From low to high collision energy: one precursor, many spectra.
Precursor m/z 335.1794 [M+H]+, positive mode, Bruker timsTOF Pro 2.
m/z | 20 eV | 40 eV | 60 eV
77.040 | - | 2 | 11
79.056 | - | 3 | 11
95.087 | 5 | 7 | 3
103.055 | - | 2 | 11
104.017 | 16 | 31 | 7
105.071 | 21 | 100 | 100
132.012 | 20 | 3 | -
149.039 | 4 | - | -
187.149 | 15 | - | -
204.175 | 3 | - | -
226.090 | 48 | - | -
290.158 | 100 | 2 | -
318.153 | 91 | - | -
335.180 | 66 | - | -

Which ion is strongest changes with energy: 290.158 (C17H24NOS+) at the low end, 105.071 (C8H9+) at the high end.
{"fragments": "318.153 C18H24NO2S+, 290.158 C17H24NOS+, 226.090 C11H16NO2S+, 187.149 C14H19+, 132.012 C4H6NO2S+, 105.071 C8H9+, 104.017 C3H6NOS+, 103.055 C8H7+", "formula": "C18H26N2O2S", "name": "2-[(carbamoylmethyl)sulfanyl]-N-{[1-(3-methylphenyl)cyclohexyl]methyl}acetamide", "smiles": "Cc1cccc(C2(CNC(=O)CSCC(N)=O)CCCCC2)c1"}
